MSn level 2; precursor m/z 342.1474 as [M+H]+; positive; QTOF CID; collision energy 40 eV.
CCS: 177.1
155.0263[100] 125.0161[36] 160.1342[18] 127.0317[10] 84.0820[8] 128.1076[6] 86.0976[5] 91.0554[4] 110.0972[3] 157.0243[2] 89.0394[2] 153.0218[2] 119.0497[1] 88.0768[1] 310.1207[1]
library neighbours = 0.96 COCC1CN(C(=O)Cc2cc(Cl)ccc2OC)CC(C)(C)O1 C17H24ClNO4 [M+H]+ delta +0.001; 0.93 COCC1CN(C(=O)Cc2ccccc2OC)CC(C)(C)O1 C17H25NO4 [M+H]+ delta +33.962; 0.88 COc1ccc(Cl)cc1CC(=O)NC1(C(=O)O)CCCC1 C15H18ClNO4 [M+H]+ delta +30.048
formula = C17H24ClNO4
diagnostic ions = 125.0161 = chlorobenzyl, 91.0554 = benzyl/tropylium
smiles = COCC1CN(C(=O)Cc2c(Cl)cccc2OC)CC(C)(C)O1
